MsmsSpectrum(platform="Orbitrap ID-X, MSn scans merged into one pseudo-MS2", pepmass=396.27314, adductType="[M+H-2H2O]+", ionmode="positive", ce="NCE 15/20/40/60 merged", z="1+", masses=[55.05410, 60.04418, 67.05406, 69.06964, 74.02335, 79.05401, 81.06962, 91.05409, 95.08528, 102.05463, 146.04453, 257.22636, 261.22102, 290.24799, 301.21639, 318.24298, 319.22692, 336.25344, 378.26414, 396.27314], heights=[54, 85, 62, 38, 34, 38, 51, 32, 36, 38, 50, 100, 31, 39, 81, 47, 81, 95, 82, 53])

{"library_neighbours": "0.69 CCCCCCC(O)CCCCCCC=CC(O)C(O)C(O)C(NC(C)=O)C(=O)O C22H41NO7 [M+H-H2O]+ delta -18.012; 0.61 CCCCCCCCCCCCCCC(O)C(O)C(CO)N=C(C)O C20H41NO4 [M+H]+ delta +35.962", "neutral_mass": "431.2883", "candidate_formulas": "C22H41NO7 (-3.0 ppm), C18H37F4N5O2 (-3.1 ppm), C18H37N7O5 (+3.2 ppm), C21H42ClN5S (+4.7 ppm); 17 CHNOPSFCl formulas within 5 ppm", "formula": "C22H41NO7", "fragments": "378.26414 C22H36NO4+; 336.25344 C20H34NO3+; 60.04418 C2H6NO+", "neutral_losses": "H2O (water) to 378.26414; C2H4O2 (acetic acid) to 336.25344", "class": "Fatty acids and conjugates", "smiles": "CCCCCCC(O)CCCCCCC=CC(O)C(OC(C)=O)C(O)C(N)C(=O)O", "name": "Fumifungin", "reported_from": "Aspergillus fumigatus"}
